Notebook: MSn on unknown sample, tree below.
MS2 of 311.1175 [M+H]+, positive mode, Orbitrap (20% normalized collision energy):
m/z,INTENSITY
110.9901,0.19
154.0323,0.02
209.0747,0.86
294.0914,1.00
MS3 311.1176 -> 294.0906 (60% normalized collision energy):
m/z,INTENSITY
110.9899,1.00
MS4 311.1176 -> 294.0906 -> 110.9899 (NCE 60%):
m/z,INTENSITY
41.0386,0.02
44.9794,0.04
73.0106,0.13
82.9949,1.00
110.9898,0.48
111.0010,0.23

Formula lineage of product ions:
C13H19N4O3S+ -(H3N)-> C13H16N3O3S+ -(C8H13N3O2)-> C5H3OS+
{"formula": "C13H18N4O3S", "smiles": "NC(=O)NC(=O)CCN1CCN(C(=O)c2ccsc2)CC1", "name": "{3-[4-(thiophene-3-carbonyl)piperazin-1-yl]propanoyl}urea"}
